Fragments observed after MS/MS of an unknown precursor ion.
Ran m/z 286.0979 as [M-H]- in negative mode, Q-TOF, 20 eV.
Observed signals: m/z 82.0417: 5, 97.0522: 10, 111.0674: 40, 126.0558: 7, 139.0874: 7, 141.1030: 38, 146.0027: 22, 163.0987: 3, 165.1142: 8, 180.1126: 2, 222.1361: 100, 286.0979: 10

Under [M-H]-, neutral M equals 286.0979 + 1.0073 = 287.1052 Da.
Within 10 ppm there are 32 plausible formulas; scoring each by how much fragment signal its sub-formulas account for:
C10H17N5O3S -0.1 ppm, 100%
C7H18FN5O4S -4.1 ppm, 100%
C9H21NO7S +4.5 ppm, 78%
C8H22N3O4PS -5.9 ppm, 100%
C9H22ClN3O3S -6.5 ppm, 78%
Rather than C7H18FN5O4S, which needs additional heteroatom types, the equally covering C10H17N5O3S is selected (-0.1 ppm, RDBE 5).
How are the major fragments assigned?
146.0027 C3H4N3O2S-, loss of C7H12N2O
141.1030 C7H13N2O-, loss of C3H3N3O2S
139.0874 C7H11N2O-, loss of C3H5N3O2S
82.0417 C3H4N3-, loss of C7H12N2O3S
The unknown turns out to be N-methyl-1-[(1-methyl-1H-1,2,3-triazol-5-yl)sulfonyl]piperidine-2-carboxamide; its formula is C10H17N5O3S and its SMILES is CNC(=O)C1CCCCN1S(=O)(=O)c1cnnn1C.
